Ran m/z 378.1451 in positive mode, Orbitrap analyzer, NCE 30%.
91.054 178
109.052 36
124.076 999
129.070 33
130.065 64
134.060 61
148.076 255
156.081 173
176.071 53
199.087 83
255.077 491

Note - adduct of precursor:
[M+H]+
Possible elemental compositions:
C21H19N3O4 (+0.7 ppm), C13H29ClNO7P (+2.1 ppm), C9H19F4N9OS (+2.3 ppm), C11H20FN9O3S (-4.1 ppm), C11H26ClFN5O4P (-4.4 ppm); 52 CHNOPSFCl formulas within 5 ppm
Empirical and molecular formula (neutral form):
C21H19N3O4
Assign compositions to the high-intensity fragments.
255.077 C14H11N2O3+, 148.076 C9H10NO+, 124.076 C7H10NO+
Do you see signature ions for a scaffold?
91.054 = benzyl/tropylium
What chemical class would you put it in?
Organic acids and derivatives > Carboxylic acids and derivatives > Amino acids, peptides, and analogues
Tentative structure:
CN1C(=O)C(NC(=O)c2cc(Cc3ccccc3)on2)COc2ccccc21
